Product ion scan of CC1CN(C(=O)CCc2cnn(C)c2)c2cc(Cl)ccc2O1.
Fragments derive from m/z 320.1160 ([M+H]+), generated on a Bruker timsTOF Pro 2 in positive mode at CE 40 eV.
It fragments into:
>30%	95.0606 [C5H7N2+]
5-30%	149.0843,184.0534 [C9H11ClNO+]
<5%	109.0761 [C6H9N2+],120.0450 [C7H6NO+],137.0711 [C7H9N2O+]
